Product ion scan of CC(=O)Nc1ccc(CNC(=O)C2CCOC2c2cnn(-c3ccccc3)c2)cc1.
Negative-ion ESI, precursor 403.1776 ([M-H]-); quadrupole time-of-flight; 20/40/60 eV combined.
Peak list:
403.178 ... 36
256.109 ... 74
213.103 ... 100
195.093 ... 19
183.093 ... 96
120.045 ... 2
92.051 ... 8
CCS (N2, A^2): 204.4
